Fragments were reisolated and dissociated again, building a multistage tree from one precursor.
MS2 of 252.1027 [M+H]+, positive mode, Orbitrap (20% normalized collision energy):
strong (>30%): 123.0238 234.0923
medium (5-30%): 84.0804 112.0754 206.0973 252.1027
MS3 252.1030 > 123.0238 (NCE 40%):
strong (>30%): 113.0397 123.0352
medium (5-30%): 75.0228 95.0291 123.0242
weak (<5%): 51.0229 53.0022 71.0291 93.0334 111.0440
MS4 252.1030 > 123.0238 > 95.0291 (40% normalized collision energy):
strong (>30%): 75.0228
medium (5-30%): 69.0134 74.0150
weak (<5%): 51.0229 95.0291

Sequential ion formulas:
C13H15FNO3+ -(C6H11NO2)-> C7H4FO+ -(CO)-> C6H4F+
Provide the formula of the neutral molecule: C13H14FNO3
Annotated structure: O=C(O)C1CCCN(C(=O)c2ccc(F)cc2)C1
Annotated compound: 1-(4-fluorobenzoyl)piperidine-3-carboxylic Acid
